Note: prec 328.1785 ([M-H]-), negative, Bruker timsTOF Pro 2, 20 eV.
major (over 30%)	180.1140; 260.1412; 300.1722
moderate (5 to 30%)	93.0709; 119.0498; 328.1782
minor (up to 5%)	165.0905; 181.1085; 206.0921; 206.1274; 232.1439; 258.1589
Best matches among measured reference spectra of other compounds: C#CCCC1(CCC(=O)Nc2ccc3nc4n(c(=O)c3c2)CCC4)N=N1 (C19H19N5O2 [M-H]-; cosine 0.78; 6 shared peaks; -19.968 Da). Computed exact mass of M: 329.1852. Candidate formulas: C17H23N5O2 (+1.8 ppm), C14H27ClF3N3 (+3.7 ppm), C9H27N7O4S (+3.8 ppm), C13H29ClFN3O3 (-7.2 ppm); 26 CHNOPSFCl formulas within 10 ppm. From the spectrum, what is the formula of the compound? C17H23N5O2. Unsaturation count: 9. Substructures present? amide, pyrazole, alkyne. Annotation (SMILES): C#CCCC1(CCC(=O)Nc2cc(C3CCCOC3)nn2C)N=N1. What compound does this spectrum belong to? 3-[3-(but-3-yn-1-yl)-3H-diazirin-3-yl]-N-[1-methyl-3-(oxan-3-yl)-1H-pyrazol-5-yl]propanamide.
